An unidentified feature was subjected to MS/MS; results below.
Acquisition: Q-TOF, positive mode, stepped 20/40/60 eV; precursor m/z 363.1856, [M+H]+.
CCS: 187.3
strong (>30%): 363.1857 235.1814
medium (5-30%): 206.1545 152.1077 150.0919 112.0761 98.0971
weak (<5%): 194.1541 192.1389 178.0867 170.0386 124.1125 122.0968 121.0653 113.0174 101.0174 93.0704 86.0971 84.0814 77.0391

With [M+H]+ as the ion type, we get M = 363.1856 - 1.0073 = 362.1783.
Exam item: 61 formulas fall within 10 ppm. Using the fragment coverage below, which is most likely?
C15H27FN4O3S -1.3 ppm, 100%
C18H26N4O2S +1.9 ppm, 100%
C16H31N2O3PS -2.7 ppm, 100%
C16H28FN2O4P +3.5 ppm, 100%
C11H23FN10OS +6.1 ppm, 100%
Parsimony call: C18H26N4O2S (+1.9 ppm, RDBE 8) beats C15H27FN4O3S, which covers the fragments equally but needs more heteroatom kinds.
Proposed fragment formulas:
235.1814 C14H23N2O+, loss of C4H4N2OS
206.1545 C13H20NO+, loss of C5H7N3OS
152.1077 C9H14NO+, loss of C9H13N3OS
150.0919 C9H12NO+, loss of C9H15N3OS
112.0761 C6H10NO+, loss of C12H17N3OS
Candidate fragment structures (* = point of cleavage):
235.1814 *CN1CCC2(CC1)CC2C(=O)N1CCCCC1
206.1545 *CCC1(CC*)CC1C(=O)N1CCCCC1
112.0761 *C(=O)N1CCCCC1
Best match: 2-[1-(piperidine-1-carbonyl)-6-azaspiro[2.5]octan-6-yl]-N-(1,3-thiazol-2-yl)acetamide (C18H26N4O2S), SMILES O=C(CN1CCC2(CC1)CC2C(=O)N1CCCCC1)Nc1nccs1
